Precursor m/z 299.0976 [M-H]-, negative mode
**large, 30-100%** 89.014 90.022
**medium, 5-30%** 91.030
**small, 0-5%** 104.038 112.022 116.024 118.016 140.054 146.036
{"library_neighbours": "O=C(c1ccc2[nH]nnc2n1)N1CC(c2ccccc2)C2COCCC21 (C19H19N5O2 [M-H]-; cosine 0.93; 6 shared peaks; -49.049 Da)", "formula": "C15H16N4OS", "fragments": "91.030 C5H3N2-; 90.022 C5H2N2-; 89.014 C5HN2-", "rdbe": "10", "smiles": "c1(C(=O)N(C)C2CCCc3nc(C)sc32)ccc(C#N)[nH]1", "instrument": "Bruker timsTOF Pro 2", "collision_energy": "60 eV", "ccs": "174.3"}
